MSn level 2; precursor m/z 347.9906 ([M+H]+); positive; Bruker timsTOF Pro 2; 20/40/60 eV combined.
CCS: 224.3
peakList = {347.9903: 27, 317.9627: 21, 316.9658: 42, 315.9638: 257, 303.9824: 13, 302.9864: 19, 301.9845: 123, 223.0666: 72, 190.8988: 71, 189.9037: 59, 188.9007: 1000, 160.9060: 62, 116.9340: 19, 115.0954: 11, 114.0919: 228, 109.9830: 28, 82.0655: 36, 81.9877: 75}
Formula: C12H14BrNO4S
Smiles: COCC1(C(=O)O)CCCN1C(=O)c1sccc1Br
Name: 1-(3-bromothiophene-2-carbonyl)-2-(methoxymethyl)pyrrolidine-2-carboxylic acid
